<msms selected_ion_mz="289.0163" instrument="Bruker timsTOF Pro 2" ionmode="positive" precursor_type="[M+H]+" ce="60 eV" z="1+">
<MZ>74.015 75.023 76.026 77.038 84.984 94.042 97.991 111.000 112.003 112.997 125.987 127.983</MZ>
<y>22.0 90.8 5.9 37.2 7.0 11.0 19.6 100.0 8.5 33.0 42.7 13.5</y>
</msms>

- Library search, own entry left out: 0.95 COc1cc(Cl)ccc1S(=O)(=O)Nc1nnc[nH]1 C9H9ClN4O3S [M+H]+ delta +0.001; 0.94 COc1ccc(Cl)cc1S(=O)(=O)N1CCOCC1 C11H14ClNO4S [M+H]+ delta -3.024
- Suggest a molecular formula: C9H9ClN4O3S
- Which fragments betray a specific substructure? 77.038 = phenyl
- Structural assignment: COc1ccc(Cl)cc1S(=O)(=O)Nc1nc[nH]n1
